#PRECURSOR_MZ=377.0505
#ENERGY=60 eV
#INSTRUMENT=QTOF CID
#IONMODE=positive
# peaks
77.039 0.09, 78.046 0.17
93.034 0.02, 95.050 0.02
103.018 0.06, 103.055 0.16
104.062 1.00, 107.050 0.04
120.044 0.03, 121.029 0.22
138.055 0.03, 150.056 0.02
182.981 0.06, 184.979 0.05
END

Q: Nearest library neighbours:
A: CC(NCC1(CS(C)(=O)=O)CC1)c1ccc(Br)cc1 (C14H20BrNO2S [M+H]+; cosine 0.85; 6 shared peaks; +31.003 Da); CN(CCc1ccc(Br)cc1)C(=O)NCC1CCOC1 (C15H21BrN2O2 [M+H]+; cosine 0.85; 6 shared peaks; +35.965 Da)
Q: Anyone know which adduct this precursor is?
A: [M+H]+
Q: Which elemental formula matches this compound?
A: C17H17BrN2O3
Q: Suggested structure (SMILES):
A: CC(NC(=O)c1ccc(OCC(N)=O)cc1)c1ccc(Br)cc1
